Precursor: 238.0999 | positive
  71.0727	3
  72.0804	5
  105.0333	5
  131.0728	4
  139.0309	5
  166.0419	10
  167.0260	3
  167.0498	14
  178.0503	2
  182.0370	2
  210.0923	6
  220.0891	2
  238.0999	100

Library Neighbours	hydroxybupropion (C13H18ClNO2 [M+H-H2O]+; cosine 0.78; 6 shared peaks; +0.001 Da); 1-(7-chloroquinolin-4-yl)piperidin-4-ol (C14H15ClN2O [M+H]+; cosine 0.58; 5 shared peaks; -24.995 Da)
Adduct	[M+H-H2O]+
Candidate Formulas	C8H15F2N3O4 (+0.5 ppm), C10H19ClFNO3 (-2.2 ppm), C13H18ClNO2 (+2.3 ppm), C11H17N3O2S (-3.8 ppm); 9 CHNOPSFCl formulas within 5 ppm
Formula	C13H18ClNO2
Fragments	166.0419 C9H9ClN+, 139.0309 C8H8Cl+, 131.0728 C9H9N+, 105.0333 C7H5O+, 72.0804 C4H10N+
Class	Organoheterocyclic compounds > Oxazinanes
Groups	alcohol; secondary amine; benzene ring; morpholine; aryl chloride
Name	Radafaxine
Smiles	CC1NC(C)(C)COC1(O)c1cccc(Cl)c1
Instrument	Orbitrap ID-X
Collision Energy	NCE 20
